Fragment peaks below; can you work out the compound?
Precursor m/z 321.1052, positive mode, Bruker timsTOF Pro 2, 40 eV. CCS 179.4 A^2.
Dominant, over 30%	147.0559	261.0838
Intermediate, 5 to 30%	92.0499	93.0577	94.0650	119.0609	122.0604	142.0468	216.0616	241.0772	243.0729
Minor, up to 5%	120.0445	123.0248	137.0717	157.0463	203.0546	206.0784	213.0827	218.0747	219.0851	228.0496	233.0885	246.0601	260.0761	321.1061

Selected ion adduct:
[M+H]+
Calculate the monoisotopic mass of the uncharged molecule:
320.0972
What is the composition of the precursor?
C16H15F2N2O3+
State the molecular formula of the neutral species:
C16H14F2N2O3
Propose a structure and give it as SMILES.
COC(=O)C(NC(=O)c1cncc(C)c1)c1ccc(F)cc1F
